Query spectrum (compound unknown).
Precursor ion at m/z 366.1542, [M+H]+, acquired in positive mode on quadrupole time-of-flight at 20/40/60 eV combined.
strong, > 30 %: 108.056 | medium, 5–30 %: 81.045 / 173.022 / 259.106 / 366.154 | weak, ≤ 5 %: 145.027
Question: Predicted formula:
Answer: C17H18F3N5O
Question: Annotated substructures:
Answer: amide, tertiary amine, aniline nitrogen, benzene ring, piperazine, trifluoromethyl
Question: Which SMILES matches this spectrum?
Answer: Nc1cnc(CN2CCN(C(=O)c3cccc(C(F)(F)F)c3)CC2)cn1
